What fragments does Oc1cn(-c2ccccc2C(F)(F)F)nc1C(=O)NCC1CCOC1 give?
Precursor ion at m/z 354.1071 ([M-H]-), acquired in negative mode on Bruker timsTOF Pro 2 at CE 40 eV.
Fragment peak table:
200.033 [37]
199.049 [8]
184.035 [3]
180.027 [78]
179.039 [2]
160.018 [2]
152.034 [8]
145.028 [100]
